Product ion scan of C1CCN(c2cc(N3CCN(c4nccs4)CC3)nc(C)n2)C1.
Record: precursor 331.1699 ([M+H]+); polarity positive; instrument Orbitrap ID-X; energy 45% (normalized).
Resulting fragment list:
strong (>30%): 205.1449 331.1701
medium (5-30%): 127.0323 135.0914 153.0480 231.1606
